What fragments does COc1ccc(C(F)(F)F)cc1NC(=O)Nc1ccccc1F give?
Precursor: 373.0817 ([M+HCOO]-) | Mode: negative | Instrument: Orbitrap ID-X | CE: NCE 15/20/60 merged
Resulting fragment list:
  110.0405	78 C6H5FN-
  175.0241	77
  190.0475	100
  327.0751	62 C15H11F4N2O2-
